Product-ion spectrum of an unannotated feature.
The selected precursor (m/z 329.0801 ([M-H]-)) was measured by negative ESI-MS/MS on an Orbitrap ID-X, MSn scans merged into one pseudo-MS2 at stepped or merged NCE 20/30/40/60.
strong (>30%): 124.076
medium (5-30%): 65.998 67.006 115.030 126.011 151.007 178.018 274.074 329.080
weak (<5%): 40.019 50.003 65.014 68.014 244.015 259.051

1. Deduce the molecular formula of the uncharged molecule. C16H15ClN4O2
2. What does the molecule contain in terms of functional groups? ketone; aniline nitrogen; nitrile; benzene ring; aryl chloride
3. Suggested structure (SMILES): CC(C)(C)c1cc(C(=O)C(C#N)=NNc2cccc(Cl)c2)no1
4. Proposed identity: ESI-09
